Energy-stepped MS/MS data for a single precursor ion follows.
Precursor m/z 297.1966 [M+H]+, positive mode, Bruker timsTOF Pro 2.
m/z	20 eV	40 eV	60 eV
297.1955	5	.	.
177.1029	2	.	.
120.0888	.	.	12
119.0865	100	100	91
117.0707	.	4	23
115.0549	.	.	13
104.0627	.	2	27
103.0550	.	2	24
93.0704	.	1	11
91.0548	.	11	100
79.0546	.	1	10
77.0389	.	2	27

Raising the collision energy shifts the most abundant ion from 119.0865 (C9H11+) to 91.0548 (C7H7+).
{"fragments": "119.0865 C9H11+, 117.0707 C9H9+, 115.0549 C9H7+, 104.0627 C8H8+, 103.0550 C8H7+, 93.0704 C7H9+, 91.0548 C7H7+, 79.0546 C6H7+", "formula": "C19H24N2O", "smiles": "CC(=O)Nc1ccc(CCNCc2c(C)cccc2C)cc1"}
